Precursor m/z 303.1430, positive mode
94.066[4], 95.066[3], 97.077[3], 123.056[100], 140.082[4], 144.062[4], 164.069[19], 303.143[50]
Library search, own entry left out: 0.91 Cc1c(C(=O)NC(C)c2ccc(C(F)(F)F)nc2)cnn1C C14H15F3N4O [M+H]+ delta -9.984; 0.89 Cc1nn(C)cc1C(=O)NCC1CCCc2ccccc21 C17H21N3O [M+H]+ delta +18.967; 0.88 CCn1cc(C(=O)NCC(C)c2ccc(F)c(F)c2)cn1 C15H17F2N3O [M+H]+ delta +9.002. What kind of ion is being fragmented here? [M+H]+. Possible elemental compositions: C13H17F3N4O (+0.9 ppm), C16H16F2N4 (+4.7 ppm), C15H20F2O4 (+9.1 ppm), C8H24ClN6O2P (-9.8 ppm); 34 CHNOPSFCl formulas within 10 ppm. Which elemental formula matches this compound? C13H17F3N4O. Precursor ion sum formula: C13H18F3N4O+. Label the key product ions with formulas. 164.069 C7H9F3N+, 144.062 C7H8F2N+, 140.082 C6H10N3O+, 123.056 C6H7N2O+, 97.077 C5H9N2+, 94.066 C6H8N+. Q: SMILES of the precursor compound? Cc1cnn(C)c1C(=O)NCC12CNCC1(C(F)(F)F)C2. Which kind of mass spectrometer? Bruker timsTOF Pro 2. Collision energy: stepped 20/40/60 eV. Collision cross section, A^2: 164.6.
